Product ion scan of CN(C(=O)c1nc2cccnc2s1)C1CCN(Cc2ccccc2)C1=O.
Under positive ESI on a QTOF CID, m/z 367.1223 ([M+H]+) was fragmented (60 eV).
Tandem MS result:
strong (>30%): 91.054
medium (5-30%): 135.002
weak (<5%): 107.990 162.997
CCS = 185.2
